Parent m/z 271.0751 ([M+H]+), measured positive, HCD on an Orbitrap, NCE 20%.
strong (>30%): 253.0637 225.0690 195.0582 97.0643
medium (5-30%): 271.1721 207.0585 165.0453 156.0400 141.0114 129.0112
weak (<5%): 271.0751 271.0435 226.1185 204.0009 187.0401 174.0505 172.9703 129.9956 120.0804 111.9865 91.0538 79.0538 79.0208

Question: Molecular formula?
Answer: C11H14N2O4S
Question: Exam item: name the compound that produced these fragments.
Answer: 4-{[(1,3-thiazol-4-yl)formamido]methyl}oxane-4-carboxylic acid
Question: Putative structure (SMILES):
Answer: O=C(NCC1(C(=O)O)CCOCC1)c1cscn1
